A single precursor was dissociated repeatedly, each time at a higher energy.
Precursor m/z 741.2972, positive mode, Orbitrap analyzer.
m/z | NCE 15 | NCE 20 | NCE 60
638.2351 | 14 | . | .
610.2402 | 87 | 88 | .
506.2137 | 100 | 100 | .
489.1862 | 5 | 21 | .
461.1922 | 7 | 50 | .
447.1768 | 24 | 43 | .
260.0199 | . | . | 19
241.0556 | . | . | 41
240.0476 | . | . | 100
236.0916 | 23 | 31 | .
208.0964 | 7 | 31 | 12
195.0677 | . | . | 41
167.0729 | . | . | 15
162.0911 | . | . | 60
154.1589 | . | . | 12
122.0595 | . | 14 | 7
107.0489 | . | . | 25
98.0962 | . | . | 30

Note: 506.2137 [C25H36N3O4S2+] is the top peak at low CE, replaced by 240.0476 [C14H10NOS+] once the energy is high.
- Precursor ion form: [M+H]+
- what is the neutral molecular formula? C37H48N4O8S2
- Name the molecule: Odevixibat
- Structural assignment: CCCCC1(CCCC)CN(c2ccccc2)c2cc(SC)c(OCC(=O)NC(C(=O)NC(CC)C(=O)O)c3ccc(O)cc3)cc2S(=O)(=O)N1
